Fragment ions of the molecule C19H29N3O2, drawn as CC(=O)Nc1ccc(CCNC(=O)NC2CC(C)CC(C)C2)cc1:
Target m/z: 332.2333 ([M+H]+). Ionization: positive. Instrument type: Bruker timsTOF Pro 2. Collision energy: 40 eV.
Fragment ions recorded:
abundant | 120.0812 / 162.0918
less abundant | 69.0699 / 111.1171 / 121.0651 / 128.1438 / 205.0980
low abundance | 144.0811
